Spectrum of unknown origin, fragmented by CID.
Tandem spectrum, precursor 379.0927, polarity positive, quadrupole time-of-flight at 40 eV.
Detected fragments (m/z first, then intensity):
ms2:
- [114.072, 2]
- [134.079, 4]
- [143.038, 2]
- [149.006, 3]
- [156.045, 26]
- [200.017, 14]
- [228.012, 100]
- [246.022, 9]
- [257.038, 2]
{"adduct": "[M+H]+", "neutral_mass": "378.0850", "precursor_ion": "C18H17F2N2O3S+", "fragments": "200.017 C11H6NOS+", "formula": "C18H16F2N2O3S", "rdbe": "11", "groups": "amide, alcohol, benzene ring, piperidine, furan, thiazole", "smiles": "c1ccc2cc(-c3nc(C(=O)N4CCC(F)(F)C(CO)C4)cs3)oc2c1", "name": "{1-[2-(1-benzofuran-2-yl)-1,3-thiazole-4-carbonyl]-4,4-difluoropiperidin-3-yl}methanol"}
